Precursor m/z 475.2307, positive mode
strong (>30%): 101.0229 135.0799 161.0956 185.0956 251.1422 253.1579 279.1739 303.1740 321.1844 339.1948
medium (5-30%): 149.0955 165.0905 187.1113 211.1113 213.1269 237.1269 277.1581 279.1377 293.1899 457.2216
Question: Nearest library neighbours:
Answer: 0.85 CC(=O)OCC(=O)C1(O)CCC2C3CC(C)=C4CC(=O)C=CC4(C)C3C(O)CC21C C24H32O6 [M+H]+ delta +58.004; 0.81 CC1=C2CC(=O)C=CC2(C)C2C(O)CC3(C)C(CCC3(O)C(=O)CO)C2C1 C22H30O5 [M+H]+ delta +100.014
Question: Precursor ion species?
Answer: [M+H]+
Question: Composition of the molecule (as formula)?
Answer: C26H34O8
Question: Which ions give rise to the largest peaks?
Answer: 321.1844 C22H25O2+; 303.1740 C22H23O+; 253.1579 C18H21O+; 161.0956 C11H13O+; 135.0799 C9H11O+
Question: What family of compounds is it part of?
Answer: Steroids and steroid derivatives / Pregnane steroids
Question: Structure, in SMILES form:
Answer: CC1CC2C(C(O)CC3(C)C2CCC3(O)C(=O)COC(=O)CCC(=O)O)C2(C)C=CC(=O)C=C12
Question: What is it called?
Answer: Methylprednisolone hemisuccinate
Question: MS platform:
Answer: Orbitrap ID-X
Question: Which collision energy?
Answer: NCE 20
